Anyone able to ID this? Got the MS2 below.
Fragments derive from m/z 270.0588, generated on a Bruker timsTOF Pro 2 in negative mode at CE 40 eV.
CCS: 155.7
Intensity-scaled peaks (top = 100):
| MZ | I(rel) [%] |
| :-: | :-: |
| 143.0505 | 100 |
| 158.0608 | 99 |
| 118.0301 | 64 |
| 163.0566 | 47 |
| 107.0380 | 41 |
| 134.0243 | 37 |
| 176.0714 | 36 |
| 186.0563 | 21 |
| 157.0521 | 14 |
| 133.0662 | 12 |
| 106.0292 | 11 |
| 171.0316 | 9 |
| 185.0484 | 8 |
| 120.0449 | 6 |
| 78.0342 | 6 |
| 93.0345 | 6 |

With [M-H]- as the ion type, we get M = 270.0588 + 1.0073 = 271.0661.
Elemental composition C12H11F2NO4 (+1.7 ppm, RDBE 7), picked from 29 formulas within 10 ppm.
Subformula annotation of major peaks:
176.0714 C10H10NO2-, loss of C2F2O2
158.0608 C10H8NO-, loss of C2H2F2O3
134.0243 C7H4NO2-, loss of C5H6F2O2
118.0301 C7H4NO-, loss of C5H6F2O3
107.0380 C6H5NO-, loss of C6H5F2O3
Give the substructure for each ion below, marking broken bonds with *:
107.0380 *Nc1ccc(O)c(*)c1
Structure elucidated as CC1(C(=O)Nc2ccc(O)c(C(=O)O)c2)CC1(F)F; its formula is C12H11F2NO4.
